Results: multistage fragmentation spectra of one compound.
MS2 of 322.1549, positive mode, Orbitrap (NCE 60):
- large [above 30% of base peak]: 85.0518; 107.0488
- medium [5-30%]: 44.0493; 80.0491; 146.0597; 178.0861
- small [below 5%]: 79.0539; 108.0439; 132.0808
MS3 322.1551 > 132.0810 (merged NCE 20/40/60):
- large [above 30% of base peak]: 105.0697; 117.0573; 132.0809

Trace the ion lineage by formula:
C19H20N3O2+ -(C10H10N2O2)-> C9H10N+
ADDUCT	[M+H]+
FORMULA	C19H19N3O2
SMILES	O=C(COc1ccccc1)NCCn1cc(-c2ccccc2)cn1
